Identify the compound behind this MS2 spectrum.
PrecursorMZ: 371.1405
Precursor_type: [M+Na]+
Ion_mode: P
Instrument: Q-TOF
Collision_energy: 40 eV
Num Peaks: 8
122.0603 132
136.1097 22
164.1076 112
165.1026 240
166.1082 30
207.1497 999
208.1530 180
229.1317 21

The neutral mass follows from [M+Na]+ as 371.1405 - 22.9892 = 348.1513 Da.
Elemental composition C18H24N2O3S (+1.5 ppm, RDBE 8), picked from 67 formulas within 10 ppm.
Annotated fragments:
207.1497 C12H19N2O+, loss of C6H5NaO2S
165.1026 C9H13N2O+, loss of C9H11NaO2S
164.1076 C10H14NO+, loss of C8H10NNaO2S
122.0603 C7H8NO+, loss of C11H16NNaO2S
What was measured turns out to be Cc1cc(C(=O)NCCS(=O)(=O)c2ccccc2)c(C)n1C(C)C, i.e. C18H24N2O3S.
